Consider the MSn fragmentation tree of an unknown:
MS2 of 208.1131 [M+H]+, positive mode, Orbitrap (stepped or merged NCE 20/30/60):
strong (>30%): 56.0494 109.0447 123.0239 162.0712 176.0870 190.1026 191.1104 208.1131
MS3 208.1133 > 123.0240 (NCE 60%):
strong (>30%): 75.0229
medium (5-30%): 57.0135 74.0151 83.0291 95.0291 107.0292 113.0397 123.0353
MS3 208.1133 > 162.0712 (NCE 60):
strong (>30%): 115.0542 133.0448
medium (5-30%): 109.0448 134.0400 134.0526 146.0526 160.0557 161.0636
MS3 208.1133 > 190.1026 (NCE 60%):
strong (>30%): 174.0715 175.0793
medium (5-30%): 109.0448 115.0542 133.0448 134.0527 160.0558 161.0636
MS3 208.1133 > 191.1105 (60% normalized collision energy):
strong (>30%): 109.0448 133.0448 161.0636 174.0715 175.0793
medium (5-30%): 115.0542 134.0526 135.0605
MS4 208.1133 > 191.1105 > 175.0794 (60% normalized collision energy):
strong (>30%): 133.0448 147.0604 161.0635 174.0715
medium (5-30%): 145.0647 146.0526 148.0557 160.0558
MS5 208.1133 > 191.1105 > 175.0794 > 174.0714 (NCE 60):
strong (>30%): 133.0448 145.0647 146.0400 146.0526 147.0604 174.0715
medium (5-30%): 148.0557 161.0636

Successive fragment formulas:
C12H15FNO+ -(C2H6O)-> C10H9FN+
C12H15FNO+ -(H2O)-> C12H13FN+
C12H15FNO+ -(HO)-> C12H14FN+ -(CH4)-> C11H10FN+ -(H)-> C11H9FN+
From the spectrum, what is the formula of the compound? C12H14FNO
What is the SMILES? CCC(=NO)C(C)=Cc1ccc(F)cc1
